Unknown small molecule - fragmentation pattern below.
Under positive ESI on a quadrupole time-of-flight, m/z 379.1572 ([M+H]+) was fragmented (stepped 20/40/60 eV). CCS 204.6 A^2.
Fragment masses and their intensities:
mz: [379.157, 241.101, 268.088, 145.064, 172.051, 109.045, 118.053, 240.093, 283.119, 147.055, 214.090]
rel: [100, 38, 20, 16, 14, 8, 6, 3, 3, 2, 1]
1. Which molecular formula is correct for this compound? C21H19FN4O2
2. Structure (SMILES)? N#CC1(C(=O)Nc2ccc3[nH]c(Cc4ccc(F)cc4)nc3c2)CCOCC1
3. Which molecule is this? 4-cyano-N-{2-[(4-fluorophenyl)methyl]-1H-1,3-benzodiazol-5-yl}oxane-4-carboxamide
